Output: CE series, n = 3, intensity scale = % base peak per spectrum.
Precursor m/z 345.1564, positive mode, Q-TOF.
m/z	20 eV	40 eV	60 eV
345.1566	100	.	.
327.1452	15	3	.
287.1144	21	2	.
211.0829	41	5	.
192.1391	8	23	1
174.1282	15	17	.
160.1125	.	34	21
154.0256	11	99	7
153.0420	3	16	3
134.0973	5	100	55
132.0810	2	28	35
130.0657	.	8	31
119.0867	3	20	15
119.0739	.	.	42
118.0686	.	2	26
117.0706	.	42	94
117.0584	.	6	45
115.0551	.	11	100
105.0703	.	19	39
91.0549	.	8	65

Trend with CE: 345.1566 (C17H21N4O4+) dominant early, 115.0551 (C9H7+) dominant late.
{"adduct": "[M+H]+", "formula": "C17H20N4O4", "smiles": "c1([N+](=O)[O-])c(C(=O)N2CC(c3ccccc3C)OCC2C)n[nH]c1C"}
